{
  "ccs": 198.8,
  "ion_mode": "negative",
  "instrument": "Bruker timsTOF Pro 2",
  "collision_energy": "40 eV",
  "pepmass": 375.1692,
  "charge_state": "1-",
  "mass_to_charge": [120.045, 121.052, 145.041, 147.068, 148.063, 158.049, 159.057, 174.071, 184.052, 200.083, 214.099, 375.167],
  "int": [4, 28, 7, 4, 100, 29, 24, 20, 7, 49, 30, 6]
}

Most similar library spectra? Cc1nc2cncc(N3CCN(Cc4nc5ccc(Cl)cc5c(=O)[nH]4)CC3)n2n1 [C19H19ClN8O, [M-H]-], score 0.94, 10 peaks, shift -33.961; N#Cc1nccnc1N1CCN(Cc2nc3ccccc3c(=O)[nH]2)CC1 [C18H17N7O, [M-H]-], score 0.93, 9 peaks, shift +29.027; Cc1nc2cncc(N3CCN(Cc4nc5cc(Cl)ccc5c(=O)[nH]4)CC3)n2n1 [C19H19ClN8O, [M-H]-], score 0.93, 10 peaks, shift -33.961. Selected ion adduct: [M-H]-. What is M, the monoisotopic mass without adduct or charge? 376.1760. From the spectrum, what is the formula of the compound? C19H20N8O. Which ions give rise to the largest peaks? 214.099 C12H12N3O-, 200.083 C11H10N3O-, 158.049 C7H4N5-, 148.063 C6H6N5-, 121.052 C5H5N4-. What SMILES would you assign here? Cc1nc2cncc(N3CCN(Cc4nc5ccccc5c(=O)[nH]4)CC3)n2n1.
